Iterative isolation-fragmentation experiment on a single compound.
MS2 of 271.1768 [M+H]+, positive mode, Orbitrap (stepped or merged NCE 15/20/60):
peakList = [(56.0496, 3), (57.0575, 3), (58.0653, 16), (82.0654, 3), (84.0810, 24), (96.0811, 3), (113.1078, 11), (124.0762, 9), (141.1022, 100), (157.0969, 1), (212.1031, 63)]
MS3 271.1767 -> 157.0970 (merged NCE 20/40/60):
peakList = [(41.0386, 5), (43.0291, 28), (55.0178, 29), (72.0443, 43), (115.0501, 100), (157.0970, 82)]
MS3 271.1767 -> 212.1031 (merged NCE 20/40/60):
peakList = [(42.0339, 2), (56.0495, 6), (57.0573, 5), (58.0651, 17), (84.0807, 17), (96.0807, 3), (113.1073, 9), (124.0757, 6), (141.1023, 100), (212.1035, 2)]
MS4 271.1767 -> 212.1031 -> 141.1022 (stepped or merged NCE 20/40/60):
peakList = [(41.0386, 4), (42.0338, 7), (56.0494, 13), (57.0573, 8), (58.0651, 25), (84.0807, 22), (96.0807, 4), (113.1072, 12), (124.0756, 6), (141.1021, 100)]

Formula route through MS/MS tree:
C12H23N4O3+ -(C5H10N2O)-> C7H13N2O2+
C12H23N4O3+ -(C3H9N)-> C9H14N3O3+ -(C2HNO2)-> C7H13N2O+
- Which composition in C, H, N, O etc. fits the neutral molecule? C12H22N4O3
- Structure, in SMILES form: CC(C)NC(=O)NC(=O)C(C)N(C)C1CCNC1=O
